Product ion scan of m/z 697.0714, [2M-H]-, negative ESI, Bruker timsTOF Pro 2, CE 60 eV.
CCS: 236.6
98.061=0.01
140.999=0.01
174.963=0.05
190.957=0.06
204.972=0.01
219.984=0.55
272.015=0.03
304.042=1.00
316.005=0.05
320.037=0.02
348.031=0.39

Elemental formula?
C13H16ClNO6S
DBE:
6
Which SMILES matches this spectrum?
c1(Cl)ccc(OC)c(S(=O)(=O)N2CCCC(O)(C(=O)O)C2)c1
